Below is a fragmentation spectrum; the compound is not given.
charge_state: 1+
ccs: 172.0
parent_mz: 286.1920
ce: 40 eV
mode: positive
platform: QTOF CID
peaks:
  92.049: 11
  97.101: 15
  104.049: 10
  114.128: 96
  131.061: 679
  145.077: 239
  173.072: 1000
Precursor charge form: [M+H]+
What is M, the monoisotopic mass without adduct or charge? 285.1841
Molecular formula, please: C17H23N3O
Moieties: amide, benzene ring, piperidine, imidazole
Proposed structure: n1c(CCC(=O)N2CCCCC2CC)[nH]c2ccccc12
